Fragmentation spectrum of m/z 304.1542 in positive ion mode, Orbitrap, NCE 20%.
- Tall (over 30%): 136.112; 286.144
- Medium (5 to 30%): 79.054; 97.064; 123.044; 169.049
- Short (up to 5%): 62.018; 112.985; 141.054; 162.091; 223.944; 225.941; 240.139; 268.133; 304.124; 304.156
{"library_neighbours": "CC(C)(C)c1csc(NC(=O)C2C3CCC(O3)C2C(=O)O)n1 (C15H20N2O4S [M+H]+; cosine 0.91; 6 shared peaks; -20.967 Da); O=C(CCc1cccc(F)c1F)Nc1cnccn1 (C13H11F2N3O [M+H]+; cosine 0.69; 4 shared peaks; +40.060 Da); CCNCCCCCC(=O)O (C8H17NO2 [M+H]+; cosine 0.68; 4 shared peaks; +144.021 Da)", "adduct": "[M+H]+", "formula": "C17H21NO4", "fragments": "286.144 C17H20NO3+; 136.112 C9H14N+; 123.044 C7H7O2+; 97.064 C6H9O+; 79.054 C6H7+", "groups": "carboxylic acid; amide; benzene ring", "name": "3-[(2-ethyl-6-methylanilino)carbonyl]-7-oxabicyclo[2.2.1]heptane-2-carboxylic acid", "smiles": "CCc1cccc(C)c1NC(=O)C1C2CCC(O2)C1C(=O)O"}
